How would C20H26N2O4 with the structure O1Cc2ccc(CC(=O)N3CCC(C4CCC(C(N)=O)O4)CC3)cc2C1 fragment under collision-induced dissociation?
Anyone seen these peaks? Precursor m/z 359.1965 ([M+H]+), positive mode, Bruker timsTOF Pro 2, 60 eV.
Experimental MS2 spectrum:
199.144 33 C10H19N2O2+
154.123 332 C9H16NO+
152.107 28 C9H14NO+
136.112 79 C9H14N+
135.081 33 C9H11O+
133.065 175 C9H9O+
119.087 21 C9H11+
110.097 144 C7H12N+
109.102 142 C8H13+
108.082 21 C7H10N+
107.086 69 C8H11+
105.070 999 C8H9+
103.055 85 C8H7+
93.071 23 C7H9+
91.055 89 C7H7+
82.065 27 C5H8N+
81.071 43 C6H9+
79.055 169 C6H7+
77.039 136 C6H5+
67.054 33 C5H7+
Collision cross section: 183.3
